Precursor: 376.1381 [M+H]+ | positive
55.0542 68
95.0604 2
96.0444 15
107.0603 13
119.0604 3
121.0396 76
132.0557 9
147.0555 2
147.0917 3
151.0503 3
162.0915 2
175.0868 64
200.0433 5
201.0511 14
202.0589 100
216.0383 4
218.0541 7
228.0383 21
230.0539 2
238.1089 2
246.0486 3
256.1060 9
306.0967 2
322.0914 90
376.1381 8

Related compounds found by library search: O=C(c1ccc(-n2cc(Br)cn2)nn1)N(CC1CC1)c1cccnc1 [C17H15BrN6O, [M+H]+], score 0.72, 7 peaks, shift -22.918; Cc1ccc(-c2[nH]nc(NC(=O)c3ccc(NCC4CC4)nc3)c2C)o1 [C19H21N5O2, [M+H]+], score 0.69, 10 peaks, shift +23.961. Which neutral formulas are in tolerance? C18H16F3N5O (+0.3 ppm), C13H28ClFN3O2PS (-1.1 ppm), C16H21F3N3O2P (-4.1 ppm); 49 CHNOPSFCl formulas within 5 ppm. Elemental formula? C18H16F3N5O. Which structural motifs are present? amide; pyridine; imidazole; trifluoromethyl. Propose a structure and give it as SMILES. Cn1c(C(F)(F)F)nc2cncc(C(=O)N(CC3CC3)c3cccnc3)c21. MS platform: Orbitrap ID-X. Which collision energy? 45% (normalized).
